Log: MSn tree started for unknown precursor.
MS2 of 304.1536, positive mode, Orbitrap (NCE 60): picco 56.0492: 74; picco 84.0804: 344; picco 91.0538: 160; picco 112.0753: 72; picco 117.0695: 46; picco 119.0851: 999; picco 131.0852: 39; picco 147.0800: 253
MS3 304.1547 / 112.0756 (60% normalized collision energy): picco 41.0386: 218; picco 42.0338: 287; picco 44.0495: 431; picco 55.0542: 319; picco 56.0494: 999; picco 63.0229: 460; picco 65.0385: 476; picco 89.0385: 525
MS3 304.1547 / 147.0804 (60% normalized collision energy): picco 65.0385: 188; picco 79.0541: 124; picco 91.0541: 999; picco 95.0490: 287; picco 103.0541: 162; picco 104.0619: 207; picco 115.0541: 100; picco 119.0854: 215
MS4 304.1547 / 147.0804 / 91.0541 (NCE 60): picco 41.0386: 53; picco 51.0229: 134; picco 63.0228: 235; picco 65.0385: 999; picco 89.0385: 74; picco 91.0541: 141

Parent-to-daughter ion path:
C17H22NO4+, minus C11H12O3 gives C6H10NO+
C17H22NO4+, minus C7H11NO3 gives C10H11O+, minus C3H4O gives C7H7+
Question: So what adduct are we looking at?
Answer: [M+H]+
Question: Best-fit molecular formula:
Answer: C17H21NO4
Question: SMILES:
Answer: Cc1cc2c(cc1C)OC(C(=O)N1CCCC(C(=O)O)C1)C2
